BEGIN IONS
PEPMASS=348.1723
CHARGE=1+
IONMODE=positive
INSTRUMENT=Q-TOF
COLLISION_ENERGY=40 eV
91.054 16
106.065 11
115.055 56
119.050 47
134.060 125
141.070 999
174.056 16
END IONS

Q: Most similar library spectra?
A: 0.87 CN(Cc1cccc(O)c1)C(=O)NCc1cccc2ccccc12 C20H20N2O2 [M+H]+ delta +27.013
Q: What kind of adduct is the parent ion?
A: [M+H]+
Q: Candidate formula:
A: C21H21N3O2
Q: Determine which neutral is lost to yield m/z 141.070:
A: C10H13N3O2
Q: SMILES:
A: CN(Cc1cccc(C(N)=O)c1)C(=O)NCc1ccc2ccccc2c1
Q: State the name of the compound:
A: 3-{[methyl({[(naphthalen-2-yl)methyl]carbamoyl})amino]methyl}benzamide
